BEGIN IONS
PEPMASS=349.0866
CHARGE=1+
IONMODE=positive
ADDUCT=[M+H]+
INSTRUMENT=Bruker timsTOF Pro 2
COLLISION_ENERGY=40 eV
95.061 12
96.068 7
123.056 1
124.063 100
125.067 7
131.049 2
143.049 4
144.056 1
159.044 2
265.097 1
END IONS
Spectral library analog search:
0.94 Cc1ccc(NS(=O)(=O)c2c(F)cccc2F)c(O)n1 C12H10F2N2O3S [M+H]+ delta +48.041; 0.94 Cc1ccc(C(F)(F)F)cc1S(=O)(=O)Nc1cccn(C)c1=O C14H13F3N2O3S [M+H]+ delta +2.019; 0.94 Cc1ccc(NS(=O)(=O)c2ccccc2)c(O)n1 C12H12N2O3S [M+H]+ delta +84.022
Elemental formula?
C16H16N2O5S
Which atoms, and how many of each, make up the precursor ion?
C16H17N2O5S+
Fragment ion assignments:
143.049 C10H7O+; 124.063 C6H8N2O+; 96.068 C5H8N2+; 95.061 C5H7N2+
In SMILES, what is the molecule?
c1(C(=O)O)cc2c(c(S(=O)(=O)Nc3ccc(C)nc3O)c1)CCC2
